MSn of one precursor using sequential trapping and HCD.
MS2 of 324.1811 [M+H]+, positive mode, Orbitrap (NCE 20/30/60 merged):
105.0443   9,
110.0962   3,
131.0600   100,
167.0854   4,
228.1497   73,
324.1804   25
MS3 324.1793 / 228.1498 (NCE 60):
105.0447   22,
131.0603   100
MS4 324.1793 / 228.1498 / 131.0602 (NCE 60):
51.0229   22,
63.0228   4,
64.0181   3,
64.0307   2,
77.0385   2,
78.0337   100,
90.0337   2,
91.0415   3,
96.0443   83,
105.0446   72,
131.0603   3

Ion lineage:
C18H22N5O+, minus C4H4N2O gives C14H18N3+, minus C6H11N gives C8H7N2+
1. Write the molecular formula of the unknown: C18H21N5O
2. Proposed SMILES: N1(Cc2cn3ccccc3n2)CCC(COc2cnccn2)CC1
